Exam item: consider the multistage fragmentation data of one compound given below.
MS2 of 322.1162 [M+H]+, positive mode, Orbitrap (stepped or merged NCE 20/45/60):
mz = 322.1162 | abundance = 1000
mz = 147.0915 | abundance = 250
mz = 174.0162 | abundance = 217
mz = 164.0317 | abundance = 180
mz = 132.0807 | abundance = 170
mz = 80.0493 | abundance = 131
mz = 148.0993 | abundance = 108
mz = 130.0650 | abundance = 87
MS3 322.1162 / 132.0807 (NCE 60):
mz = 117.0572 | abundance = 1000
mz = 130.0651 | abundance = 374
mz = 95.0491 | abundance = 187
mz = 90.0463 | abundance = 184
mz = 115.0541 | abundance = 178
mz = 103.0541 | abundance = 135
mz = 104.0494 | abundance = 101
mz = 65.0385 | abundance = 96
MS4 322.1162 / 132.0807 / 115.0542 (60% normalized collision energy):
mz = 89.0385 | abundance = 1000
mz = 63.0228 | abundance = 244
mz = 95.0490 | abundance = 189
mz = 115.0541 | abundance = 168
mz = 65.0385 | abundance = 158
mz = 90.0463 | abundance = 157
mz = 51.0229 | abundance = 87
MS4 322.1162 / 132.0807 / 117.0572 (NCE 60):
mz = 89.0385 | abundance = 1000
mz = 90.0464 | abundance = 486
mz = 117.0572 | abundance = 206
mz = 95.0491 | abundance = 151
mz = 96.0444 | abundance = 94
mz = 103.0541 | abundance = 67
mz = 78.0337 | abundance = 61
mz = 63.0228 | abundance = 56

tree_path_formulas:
C16H15F3N3O+, minus C7H5F3N2O gives C9H10N+, minus H3N gives C9H7+
C16H15F3N3O+, minus C7H5F3N2O gives C9H10N+, minus CH3 gives C8H7N+
{"formula": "C16H14F3N3O", "smiles": "O=C(c1ccc(C(F)(F)F)nc1)N1CCCC1c1cccnc1"}
